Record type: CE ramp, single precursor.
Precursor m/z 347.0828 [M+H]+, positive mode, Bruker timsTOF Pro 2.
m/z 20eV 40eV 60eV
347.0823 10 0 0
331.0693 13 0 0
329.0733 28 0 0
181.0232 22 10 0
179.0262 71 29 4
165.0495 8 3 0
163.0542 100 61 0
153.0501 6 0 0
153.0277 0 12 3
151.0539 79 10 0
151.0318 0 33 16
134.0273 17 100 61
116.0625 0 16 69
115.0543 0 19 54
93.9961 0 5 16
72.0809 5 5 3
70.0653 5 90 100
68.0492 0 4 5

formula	C14H19ClN2O4S
smiles	O=C(O)C(CNS(=O)(=O)N1CCCC1)Cc1cccc(Cl)c1
name	2-[(3-chlorophenyl)methyl]-3-[(pyrrolidine-1-sulfonyl)amino]propanoic acid
